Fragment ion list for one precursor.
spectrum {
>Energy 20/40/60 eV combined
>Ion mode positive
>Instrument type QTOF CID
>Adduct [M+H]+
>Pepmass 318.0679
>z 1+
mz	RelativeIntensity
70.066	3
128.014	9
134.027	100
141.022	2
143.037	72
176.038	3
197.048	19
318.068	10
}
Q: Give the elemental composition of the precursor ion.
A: C12H17ClN3O3S+
Q: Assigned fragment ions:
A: 197.048 C9H10ClN2O+, 143.037 C6H8ClN2+, 134.027 C4H8NO2S+
Q: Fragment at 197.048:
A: C9H10ClN2O+
Q: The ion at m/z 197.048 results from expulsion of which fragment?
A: C3H7NO2S
Q: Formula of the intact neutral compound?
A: C12H16ClN3O3S
Q: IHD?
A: 6
Q: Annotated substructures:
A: amide, sulfonamide, pyridine, aryl chloride
Q: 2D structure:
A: c1cc(Cl)cnc1N(C)C(=O)CCN1CCCS1(=O)=O
